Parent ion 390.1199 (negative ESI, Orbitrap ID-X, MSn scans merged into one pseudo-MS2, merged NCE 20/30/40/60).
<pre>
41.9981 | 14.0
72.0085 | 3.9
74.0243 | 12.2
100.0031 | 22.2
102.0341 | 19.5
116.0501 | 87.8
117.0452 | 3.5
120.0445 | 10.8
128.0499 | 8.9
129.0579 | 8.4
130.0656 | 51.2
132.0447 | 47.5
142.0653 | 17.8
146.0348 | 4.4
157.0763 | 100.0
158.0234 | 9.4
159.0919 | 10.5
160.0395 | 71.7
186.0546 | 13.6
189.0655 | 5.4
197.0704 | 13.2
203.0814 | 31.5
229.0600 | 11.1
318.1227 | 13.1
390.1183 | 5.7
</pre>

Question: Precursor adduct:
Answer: [M-H]-
Question: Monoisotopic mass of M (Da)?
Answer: 391.1281
Question: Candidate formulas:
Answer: C14H26N5O2PS2 (+1.6 ppm), C12H27ClFN5O2S2 (-1.8 ppm), C20H17N5O4 (-2.2 ppm), C13H22FN7O2S2 (+2.9 ppm), C12H19ClFN9O3 (-3.0 ppm); 63 CHNOPSFCl formulas within 5 ppm
Question: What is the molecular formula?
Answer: C20H17N5O4
Question: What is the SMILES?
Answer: O=C(Cn1nnc2ccccc2c1=O)NC(Cc1c[nH]c2ccccc12)C(=O)O
